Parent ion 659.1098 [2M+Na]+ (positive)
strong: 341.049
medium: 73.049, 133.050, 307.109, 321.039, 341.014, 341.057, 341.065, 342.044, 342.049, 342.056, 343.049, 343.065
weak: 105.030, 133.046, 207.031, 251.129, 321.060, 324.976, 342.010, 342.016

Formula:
C11H12F2N4O3S
Elucidated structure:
CN(Cc1nnc[nH]1)S(=O)(=O)c1ccccc1OC(F)F
Instrument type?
Bruker timsTOF Pro 2
Collision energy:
60 eV
CCS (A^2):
236.2
